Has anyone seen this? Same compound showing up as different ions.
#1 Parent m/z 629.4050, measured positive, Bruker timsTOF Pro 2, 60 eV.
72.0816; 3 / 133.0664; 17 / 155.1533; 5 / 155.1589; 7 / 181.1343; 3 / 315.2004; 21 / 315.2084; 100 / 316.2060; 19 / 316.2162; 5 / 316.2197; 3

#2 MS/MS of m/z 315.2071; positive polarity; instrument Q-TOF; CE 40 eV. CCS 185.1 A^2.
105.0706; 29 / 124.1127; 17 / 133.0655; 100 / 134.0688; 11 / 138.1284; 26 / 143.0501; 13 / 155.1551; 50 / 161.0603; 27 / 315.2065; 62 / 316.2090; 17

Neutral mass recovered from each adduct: 314.1989 from 629.4050 as [2M+H]+, 314.1998 from 315.2071 as [M+H]+.
formula: C19H26N2O2
fragments: from the [2M+H]+ precursor, 315.2084 C19H27N2O2+; 155.1533 C9H19N2+; 133.0664 C9H9O+
smiles: CN1CCC2(CC1)CCN(C(=O)C1CC1c1cccc(O)c1)C2
